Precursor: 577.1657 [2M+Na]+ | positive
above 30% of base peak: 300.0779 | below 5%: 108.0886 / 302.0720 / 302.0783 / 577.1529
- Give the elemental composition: C13H15N3O2S
- formula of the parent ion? C26H30N6NaO4S2+
- Fragment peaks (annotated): 300.0779 C13H15N3NaO2S+
- Which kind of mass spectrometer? Bruker timsTOF Pro 2
- CE: 20 eV
- CCS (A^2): 224.8
